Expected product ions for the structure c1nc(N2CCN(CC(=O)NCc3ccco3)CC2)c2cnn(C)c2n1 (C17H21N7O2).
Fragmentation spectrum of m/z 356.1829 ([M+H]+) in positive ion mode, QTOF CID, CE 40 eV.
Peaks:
{81.0340, 0.09} (C5H5O+);{82.0656, 0.02} (C5H8N+);{133.0515, 0.03} (C6H5N4+);{150.0783, 0.03} (C6H8N5+);{176.0938, 1.00} (C8H10N5+);{202.1094, 0.46} (C10H12N5+);{231.1360, 0.05} (C11H15N6+)
CCS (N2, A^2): 183.4
